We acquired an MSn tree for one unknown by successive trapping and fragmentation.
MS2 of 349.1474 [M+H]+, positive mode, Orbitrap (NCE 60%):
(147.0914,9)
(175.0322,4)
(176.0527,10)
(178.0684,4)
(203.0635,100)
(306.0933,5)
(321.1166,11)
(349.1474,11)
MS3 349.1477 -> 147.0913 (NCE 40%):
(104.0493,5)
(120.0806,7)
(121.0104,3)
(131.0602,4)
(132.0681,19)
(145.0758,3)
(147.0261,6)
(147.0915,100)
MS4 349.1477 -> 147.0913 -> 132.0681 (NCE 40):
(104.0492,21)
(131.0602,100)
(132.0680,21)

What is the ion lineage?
C20H21N4S+ -(C11H10N2S)-> C9H11N2+ -(CH3)-> C8H8N2+
Question: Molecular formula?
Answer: C20H20N4S
Question: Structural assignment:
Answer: c12c(-n3cnc4cc(C)c(C)cc43)nc(C)nc1sc1c2CCCC1
Question: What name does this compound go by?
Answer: 4-(5,6-dimethyl-1H-benzimidazol-1-yl)-2-methyl-5,6,7,8-tetrahydro[1]benzothieno[2,3-d]pyrimidine
